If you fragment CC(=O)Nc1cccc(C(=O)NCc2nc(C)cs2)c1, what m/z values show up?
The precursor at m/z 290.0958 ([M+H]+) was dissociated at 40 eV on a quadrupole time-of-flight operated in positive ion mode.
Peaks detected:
mass      int
134.061   1.000
162.056   0.950
92.050    0.351
112.022   0.186
93.034    0.173
106.066   0.092
65.039    0.060
79.055    0.041
72.004    0.028
